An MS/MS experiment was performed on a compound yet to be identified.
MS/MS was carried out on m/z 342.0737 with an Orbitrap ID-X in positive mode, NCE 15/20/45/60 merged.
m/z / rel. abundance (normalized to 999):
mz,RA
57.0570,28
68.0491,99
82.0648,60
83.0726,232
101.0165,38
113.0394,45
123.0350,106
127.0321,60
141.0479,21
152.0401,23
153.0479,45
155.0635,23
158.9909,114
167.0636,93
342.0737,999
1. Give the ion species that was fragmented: [M+H]+
2. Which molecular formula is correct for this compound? C14H16FN3O2S2
3. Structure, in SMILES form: Cc1nnc(C2CCCN(S(=O)(=O)c3ccc(F)cc3)C2)s1
